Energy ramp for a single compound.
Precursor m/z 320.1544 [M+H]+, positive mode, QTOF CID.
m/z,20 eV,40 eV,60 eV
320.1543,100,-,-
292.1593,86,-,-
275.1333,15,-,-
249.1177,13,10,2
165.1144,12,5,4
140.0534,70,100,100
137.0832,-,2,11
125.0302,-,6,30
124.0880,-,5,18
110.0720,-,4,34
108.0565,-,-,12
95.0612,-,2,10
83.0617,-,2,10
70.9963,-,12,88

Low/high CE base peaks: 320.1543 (C15H22N5OS+) / 140.0534 (C7H10NS+).
Q: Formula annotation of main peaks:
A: 292.1593 C14H22N5S+; 275.1333 C14H19N4S+; 165.1144 C8H13N4+; 140.0534 C7H10NS+; 137.0832 C6H9N4+; 125.0302 C6H7NS+; 124.0880 C6H10N3+; 110.0720 C5H8N3+
Q: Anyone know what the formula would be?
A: C15H21N5OS
Q: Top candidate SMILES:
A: CCCc1nc(CN2CCN(c3cnn(C)c3)C(=O)C2)cs1
